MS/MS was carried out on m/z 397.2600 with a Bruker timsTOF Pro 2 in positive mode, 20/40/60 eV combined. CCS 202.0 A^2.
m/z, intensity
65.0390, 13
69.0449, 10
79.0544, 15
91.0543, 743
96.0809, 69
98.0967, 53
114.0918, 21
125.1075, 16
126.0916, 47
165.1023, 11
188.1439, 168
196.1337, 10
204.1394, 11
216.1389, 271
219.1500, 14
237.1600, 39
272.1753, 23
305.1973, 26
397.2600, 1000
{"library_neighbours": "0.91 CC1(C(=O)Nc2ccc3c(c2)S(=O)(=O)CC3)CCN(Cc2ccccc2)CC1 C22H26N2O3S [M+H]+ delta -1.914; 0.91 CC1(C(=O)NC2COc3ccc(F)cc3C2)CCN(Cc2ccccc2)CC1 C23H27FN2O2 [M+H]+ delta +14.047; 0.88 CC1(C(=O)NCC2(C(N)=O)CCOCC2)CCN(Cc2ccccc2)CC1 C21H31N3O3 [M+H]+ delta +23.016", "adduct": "[M+H]+", "formula": "C23H32N4O2", "precursor_ion": "C23H33N4O2+", "fragments": "216.1389 C14H18NO+; 188.1439 C13H18N+; 91.0543 C7H7+", "diagnostic_ions": "91.0543 = benzyl/tropylium", "smiles": "CC1(C(=O)NC2CC(Cn3cccn3)CC2O)CCN(Cc2ccccc2)CC1"}
